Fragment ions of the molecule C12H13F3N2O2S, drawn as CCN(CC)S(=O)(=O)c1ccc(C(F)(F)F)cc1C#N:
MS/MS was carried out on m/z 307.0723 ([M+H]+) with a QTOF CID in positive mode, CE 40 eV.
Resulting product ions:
[72.0810/0.19, 170.0215/1.00, 188.0317/0.04, 198.0275/0.30, 233.9835/0.24, 251.0106/0.12]
